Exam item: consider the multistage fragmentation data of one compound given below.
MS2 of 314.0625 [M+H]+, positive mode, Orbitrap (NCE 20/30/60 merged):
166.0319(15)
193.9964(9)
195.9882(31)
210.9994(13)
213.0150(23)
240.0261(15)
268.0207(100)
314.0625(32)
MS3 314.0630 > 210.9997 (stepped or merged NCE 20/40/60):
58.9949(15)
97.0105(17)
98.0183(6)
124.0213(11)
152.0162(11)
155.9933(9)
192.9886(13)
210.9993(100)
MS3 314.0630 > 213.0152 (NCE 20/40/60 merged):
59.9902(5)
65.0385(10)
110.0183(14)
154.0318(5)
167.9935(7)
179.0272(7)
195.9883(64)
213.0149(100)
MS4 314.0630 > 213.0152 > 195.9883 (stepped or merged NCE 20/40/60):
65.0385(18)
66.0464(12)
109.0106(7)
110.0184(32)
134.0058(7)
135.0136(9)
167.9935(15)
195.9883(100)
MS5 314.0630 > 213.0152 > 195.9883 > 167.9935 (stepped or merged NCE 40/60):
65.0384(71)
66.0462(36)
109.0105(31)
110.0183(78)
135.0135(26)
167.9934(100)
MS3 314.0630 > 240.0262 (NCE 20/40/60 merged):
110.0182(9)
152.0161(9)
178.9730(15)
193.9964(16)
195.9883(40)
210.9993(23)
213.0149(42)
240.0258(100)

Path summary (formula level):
C12H16N3O3S2+ -(C4H9NO2)-> C8H7N2OS2+
C12H16N3O3S2+ -(C4H7NO2)-> C8H9N2OS2+ -(H3N)-> C8H6NOS2+ -(CO)-> C7H6NS2+
C12H16N3O3S2+ -(C3H6O2)-> C9H10N3OS2+
FORMULA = C12H15N3O3S2
SMILES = C(Sc1nc2sc(C)c(C)c2c(=O)n1N)C(=O)OCC
NAME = ethyl [(3-amino-5,6-dimethyl-4-oxo-3,4-dihydrothieno[2,3-d]pyrimidin-2-yl)sulfanyl]acetate
